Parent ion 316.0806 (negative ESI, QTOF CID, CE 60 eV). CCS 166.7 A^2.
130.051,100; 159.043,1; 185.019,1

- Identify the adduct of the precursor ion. [M-H]-
- Formula: C14H14F3NO4
- Which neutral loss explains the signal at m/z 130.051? C9H5F3O
- Which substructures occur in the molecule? carboxylic acid; amide; benzene ring; morpholine; trifluoromethyl
- Output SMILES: O=C(O)C1CN(C(=O)Cc2ccccc2C(F)(F)F)CCO1
- What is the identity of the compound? 4-{2-[2-(trifluoromethyl)phenyl]acetyl}morpholine-2-carboxylic acid
